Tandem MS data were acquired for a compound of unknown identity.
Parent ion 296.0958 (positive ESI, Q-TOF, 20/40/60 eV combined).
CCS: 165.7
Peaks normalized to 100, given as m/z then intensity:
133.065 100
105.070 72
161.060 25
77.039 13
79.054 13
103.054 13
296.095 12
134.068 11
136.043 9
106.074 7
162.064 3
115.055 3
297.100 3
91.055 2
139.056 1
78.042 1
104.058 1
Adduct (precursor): [M+H]+. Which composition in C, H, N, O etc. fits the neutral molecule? C14H17NO4S. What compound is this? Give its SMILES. C1CS(=O)(=O)CCN1C(=O)C1COc2ccccc2C1.
